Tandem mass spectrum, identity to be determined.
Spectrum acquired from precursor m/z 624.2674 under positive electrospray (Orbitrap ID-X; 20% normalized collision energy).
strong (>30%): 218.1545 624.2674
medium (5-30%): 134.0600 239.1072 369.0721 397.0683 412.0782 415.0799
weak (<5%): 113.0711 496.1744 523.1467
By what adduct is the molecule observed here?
[M+H]+
So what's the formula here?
C32H41N5O4S2
Write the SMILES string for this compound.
COc1cc(C)c(Sc2cnc(NC(=O)c3ccc(CNC(C)C(C)(C)C)cc3)s2)cc1C(=O)N1CCN(C(C)=O)CC1
